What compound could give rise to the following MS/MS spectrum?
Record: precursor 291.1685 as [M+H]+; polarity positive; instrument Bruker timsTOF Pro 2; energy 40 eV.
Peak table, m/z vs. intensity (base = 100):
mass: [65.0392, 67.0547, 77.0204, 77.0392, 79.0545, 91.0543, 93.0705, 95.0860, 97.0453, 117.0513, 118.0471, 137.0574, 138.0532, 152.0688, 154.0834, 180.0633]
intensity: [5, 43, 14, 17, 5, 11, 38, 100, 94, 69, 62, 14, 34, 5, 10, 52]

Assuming [M+H]+, what neutral mass results? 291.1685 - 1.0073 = 290.1612 Da.
15 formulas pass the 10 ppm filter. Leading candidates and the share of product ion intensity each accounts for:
C14H21F3N2O +2.2 ppm, 100%
C12H18N8O +3.0 ppm, 81%
C14H24F2N2S -5.5 ppm, 82%
C17H20F2N2 +6.1 ppm, 89%
Unlike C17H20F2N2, C14H21F3N2O can explain m/z 138.0532, namely as C5H7F3N+.
In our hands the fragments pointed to C14H21F3N2O: +2.2 ppm, RDBE 4.
Annotated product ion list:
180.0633 C7H9F3NO+, loss of C7H13N
118.0471 C5H6F2N+, loss of C9H16FNO
117.0513 C6H7F2+, loss of C8H15FN2O
97.0453 C6H6F+, loss of C8H16F2N2O
95.0860 C7H11+, loss of C7H11F3N2O
It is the C14H21F3N2O compound drawn as O=C(NC(C1CC1)C1CC1)N1CCC(C(F)(F)F)CC1.
